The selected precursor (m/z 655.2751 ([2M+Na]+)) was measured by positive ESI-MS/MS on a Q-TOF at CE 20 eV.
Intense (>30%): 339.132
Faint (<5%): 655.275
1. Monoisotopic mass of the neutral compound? 316.1423
2. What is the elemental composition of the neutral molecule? C17H20N2O4
3. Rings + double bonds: 9
